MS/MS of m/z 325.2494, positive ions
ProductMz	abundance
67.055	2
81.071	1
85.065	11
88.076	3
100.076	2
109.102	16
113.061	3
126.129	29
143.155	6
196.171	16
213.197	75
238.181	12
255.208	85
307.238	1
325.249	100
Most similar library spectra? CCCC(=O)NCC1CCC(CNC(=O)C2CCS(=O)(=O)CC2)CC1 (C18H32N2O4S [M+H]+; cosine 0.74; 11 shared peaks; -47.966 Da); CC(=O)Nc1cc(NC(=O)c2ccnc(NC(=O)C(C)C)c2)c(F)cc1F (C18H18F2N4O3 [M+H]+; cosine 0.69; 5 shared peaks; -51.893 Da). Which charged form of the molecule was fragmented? [M+H]+. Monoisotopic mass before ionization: 324.2413. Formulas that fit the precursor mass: C15H33FN2O4 (-1.0 ppm), C18H32N2O3 (+2.6 ppm), C16H29FN6 (-5.1 ppm), C12H33N6O2P (+5.7 ppm), C18H35ClF2 (+8.0 ppm); 12 CHNOPSFCl formulas within 10 ppm. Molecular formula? C18H32N2O3. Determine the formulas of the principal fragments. 255.208 C14H27N2O2+; 213.197 C12H25N2O+; 126.129 C8H16N+. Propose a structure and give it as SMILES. C1CC(C(=O)NCC2CCC(CNC(=O)CCC)CC2)CCO1. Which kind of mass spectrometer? Bruker timsTOF Pro 2. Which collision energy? 20/40/60 eV combined. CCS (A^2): 185.9.
